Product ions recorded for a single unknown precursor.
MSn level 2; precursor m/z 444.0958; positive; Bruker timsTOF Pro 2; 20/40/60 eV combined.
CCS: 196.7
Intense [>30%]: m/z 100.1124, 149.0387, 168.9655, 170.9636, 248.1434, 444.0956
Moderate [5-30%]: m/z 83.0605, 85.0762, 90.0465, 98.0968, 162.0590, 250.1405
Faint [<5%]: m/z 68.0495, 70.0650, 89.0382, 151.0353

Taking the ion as [M+H]+, the neutral mass is 444.0958 - 1.0073 = 443.0885 Da.
Elemental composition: C18H26BrN3O3S, +1.6 ppm, RDBE 7.
Peak-by-peak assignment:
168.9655 C7H6Br+, loss of C11H21N3O3S
100.1124 C6H14N+, loss of C12H13BrN2O3S
98.0968 C6H12N+, loss of C12H15BrN2O3S
85.0762 C4H9N2+, loss of C14H18BrNO3S
83.0605 C4H7N2+, loss of C14H20BrNO3S
Cleaved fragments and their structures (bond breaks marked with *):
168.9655 *Cc1ccc(Br)cc1
100.1124 *N1CCCCCC1
98.0968 *N1CCCCCC1
85.0762 *N1CCN(*)CC1
Output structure O=C(Cc1ccc(Br)cc1)N1CCN(S(=O)(=O)N2CCCCCC2)CC1, formula C18H26BrN3O3S.
